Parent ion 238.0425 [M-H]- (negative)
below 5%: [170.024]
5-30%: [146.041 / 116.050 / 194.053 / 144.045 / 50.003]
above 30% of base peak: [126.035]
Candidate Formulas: C5H8ClF2N7 (0.0 ppm), C13H6FN3O (+1.2 ppm), C15H10ClN (-1.7 ppm), C6H14N3O3PS (+1.8 ppm), C10H7F2N3O2 (-3.6 ppm); 6 CHNOPSFCl formulas within 5 ppm
Formula: C10H7F2N3O2
Precursor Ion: C10H6F2N3O2-
Fragments: 194.053 C9H6F2N3-
Groups: carboxylic acid; benzene ring
Smiles: O=C(O)c1nnn(-c2ccccc2)c1C(F)F
Instrument: Orbitrap ID-X
Collision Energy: NCE 20%
